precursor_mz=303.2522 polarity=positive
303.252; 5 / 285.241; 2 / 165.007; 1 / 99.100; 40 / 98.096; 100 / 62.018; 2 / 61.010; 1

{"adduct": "[M+H]+", "formula": "C17H34O4", "precursor_ion": "C17H35O4+", "class": "Lipids and lipid-like molecules > Glycerolipids > Monoradylglycerols", "np_class": "Fatty acids; Glycerolipids", "smiles": "OC(CO)COC(=O)CCCCCCCCCCCCC", "name": "Monomyristin", "reported_from": "Serenoa repens, Caenorhabditis elegans", "instrument": "Orbitrap ID-X", "collision_energy": "NCE 30%"}
